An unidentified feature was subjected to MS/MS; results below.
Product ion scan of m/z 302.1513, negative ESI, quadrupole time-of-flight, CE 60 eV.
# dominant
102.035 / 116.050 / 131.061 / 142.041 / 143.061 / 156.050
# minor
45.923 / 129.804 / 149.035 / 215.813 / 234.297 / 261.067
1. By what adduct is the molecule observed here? [M-H]-
2. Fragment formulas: 143.061 C9H7N2-, 142.041 C8H4N3-, 131.061 C8H7N2-, 116.050 C8H6N-, 102.035 C7H4N-
3. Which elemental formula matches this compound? C16H21N3O3
4. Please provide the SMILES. c1ccc2c(c1)c(C(=O)N(CC(=O)O)CC(C)(C)C)nn2C
